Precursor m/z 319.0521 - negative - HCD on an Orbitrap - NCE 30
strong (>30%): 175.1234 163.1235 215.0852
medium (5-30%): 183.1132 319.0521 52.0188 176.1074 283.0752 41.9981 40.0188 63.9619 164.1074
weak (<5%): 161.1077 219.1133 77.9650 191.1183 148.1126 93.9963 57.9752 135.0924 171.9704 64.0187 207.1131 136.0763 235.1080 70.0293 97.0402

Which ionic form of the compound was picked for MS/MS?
[M-H]-
Monoisotopic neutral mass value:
320.0598
Give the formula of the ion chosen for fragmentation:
C12H16ClN2O4S-
Can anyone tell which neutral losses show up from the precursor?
ClH (hydrogen chloride) to 283.0752
Formula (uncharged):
C12H17ClN2O4S
List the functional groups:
amide; sulfonamide; piperidine; furan; aryl chloride
Molecular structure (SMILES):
CCC1CCCN(C(=O)c2cc(S(N)(=O)=O)oc2Cl)C1
